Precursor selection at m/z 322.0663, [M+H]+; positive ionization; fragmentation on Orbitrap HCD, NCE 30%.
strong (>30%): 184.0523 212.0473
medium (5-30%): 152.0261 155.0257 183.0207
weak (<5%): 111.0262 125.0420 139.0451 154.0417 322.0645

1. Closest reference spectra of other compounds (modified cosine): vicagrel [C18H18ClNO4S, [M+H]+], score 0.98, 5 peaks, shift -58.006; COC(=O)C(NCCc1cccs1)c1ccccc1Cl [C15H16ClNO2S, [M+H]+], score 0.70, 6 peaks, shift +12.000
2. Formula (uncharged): C16H16ClNO2S
3. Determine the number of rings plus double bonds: 9
4. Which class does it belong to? Organic acids and derivatives > Carboxylic acids and derivatives > Amino acids, peptides, and analogues
5. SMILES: COC(=O)C(c1ccccc1Cl)N1CCc2ccsc2C1
